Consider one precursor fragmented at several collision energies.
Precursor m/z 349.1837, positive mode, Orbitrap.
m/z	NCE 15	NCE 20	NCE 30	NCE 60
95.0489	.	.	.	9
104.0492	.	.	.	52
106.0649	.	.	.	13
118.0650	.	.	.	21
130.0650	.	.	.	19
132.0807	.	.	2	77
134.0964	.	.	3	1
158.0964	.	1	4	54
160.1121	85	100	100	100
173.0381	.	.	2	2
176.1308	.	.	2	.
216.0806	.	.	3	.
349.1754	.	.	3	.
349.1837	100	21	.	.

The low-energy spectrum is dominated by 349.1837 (C18H23F2N4O+), the high-energy spectrum by 160.1121 (C11H14N+).
Ion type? [M+H]+. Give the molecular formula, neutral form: C18H22F2N4O. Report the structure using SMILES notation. CN(C(=O)c1ccnn1CC(F)F)C1CCCN(c2ccccc2)C1.
